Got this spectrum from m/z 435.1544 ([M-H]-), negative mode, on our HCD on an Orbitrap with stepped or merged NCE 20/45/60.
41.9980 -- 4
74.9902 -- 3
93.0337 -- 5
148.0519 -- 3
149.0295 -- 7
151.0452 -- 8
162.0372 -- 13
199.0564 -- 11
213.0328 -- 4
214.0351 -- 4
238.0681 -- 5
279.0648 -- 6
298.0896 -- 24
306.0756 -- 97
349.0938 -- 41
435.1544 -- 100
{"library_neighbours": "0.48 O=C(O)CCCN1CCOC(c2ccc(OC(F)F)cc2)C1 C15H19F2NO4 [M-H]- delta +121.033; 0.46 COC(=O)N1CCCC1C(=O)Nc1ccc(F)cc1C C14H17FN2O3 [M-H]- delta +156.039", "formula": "C22H26F2N2O3S", "fragments": "93.0337 C6H5O-; 41.9980 CNO-", "diagnostic_ions": "41.9980 = cyanate", "smiles": "CC(=O)Nc1sc2c(c1C(c1ccc(OC(F)F)cc1)N1CCOCC1)CCCC2", "name": "N-{3-[[4-(difluoromethoxy)phenyl](4-morpholinyl)methyl]-4,5,6,7-tetrahydro-1-benzothien-2-yl}acetamide"}
